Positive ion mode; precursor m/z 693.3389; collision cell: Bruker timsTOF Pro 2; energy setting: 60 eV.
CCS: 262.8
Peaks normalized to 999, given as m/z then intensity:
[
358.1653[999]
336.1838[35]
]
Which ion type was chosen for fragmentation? [2M+Na]+
Computed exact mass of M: 335.1746
Which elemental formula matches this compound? C19H21N5O
